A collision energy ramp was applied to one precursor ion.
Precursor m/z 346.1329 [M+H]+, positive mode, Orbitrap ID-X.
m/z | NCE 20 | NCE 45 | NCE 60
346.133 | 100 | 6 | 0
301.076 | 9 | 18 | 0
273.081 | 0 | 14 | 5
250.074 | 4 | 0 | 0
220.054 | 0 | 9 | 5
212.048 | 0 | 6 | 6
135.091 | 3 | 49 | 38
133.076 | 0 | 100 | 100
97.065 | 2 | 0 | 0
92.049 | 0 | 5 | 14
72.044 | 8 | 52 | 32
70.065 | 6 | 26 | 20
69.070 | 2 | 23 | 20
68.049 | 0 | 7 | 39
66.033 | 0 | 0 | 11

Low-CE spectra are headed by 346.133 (C16H20N5O2S+); high-CE spectra are headed by 133.076 (C8H9N2+).
Label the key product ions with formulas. 301.076 C14H13N4O2S+; 273.081 C13H13N4OS+; 135.091 C8H11N2+; 133.076 C8H9N2+; 72.044 C3H6NO+
Give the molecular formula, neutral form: C16H19N5O2S
Putative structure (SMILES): Cc1cc(C(=O)Nc2nc(C)c(C(=O)N(C)C)s2)nc(C2CC2)n1
